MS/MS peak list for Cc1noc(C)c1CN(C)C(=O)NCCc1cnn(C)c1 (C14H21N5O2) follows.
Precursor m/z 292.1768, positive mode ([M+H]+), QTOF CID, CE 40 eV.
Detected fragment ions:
strong (>30%): 109.0771 152.0825
medium (5-30%): 110.0608
CCS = 156.8
